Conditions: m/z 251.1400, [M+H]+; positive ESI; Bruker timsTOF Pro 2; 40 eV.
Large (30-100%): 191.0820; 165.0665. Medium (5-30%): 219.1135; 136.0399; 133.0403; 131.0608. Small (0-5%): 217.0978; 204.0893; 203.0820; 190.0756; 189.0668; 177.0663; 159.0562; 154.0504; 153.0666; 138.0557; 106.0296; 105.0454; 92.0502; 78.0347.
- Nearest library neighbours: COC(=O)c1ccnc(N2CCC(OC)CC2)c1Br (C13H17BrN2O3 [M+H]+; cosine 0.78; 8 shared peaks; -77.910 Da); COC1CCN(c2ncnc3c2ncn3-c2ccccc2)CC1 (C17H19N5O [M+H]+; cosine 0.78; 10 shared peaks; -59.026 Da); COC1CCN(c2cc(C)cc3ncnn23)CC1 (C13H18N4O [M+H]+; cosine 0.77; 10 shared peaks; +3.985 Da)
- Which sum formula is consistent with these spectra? C13H18N2O3
- Can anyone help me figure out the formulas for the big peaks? 191.0820 C10H11N2O2+, 165.0665 C8H9N2O2+, 136.0399 C7H6NO2+
- Substructure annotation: ester, methoxy, pyridine, piperidine
- Enter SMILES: COC(=O)c1ccc(N2CCC(OC)CC2)nc1
- Can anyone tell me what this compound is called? methyl 6-(4-methoxypiperidin-1-yl)pyridine-3-carboxylate
